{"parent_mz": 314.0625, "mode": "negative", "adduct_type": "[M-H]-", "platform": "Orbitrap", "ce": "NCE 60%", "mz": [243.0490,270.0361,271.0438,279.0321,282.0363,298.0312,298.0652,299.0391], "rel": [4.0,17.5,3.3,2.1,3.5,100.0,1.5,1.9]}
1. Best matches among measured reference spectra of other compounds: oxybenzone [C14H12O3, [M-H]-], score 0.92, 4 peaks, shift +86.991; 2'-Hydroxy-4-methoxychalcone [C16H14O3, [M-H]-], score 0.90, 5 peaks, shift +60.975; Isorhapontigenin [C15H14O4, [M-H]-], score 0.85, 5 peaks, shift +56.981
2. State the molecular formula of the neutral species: C17H11F2NO3
3. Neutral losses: CH4O (methanol) to 282.0363
4. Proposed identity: 6,7-difluoro-3-(4-methoxybenzoyl)-1,4-dihydroquinolin-4-one
5. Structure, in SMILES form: COc1ccc(C(=O)c2c[nH]c3cc(F)c(F)cc3c2=O)cc1
